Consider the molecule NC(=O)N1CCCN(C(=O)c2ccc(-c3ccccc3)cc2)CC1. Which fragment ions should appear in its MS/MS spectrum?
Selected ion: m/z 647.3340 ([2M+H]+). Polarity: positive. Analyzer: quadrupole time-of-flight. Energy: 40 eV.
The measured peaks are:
ProductMz,intensity,label
181.065,100,C13H9O+
324.171,91,C19H22N3O2+
281.165,53,C18H21N2O+
307.144,25,C19H19N2O2+
179.063,5,
127.088,3,C6H11N2O+
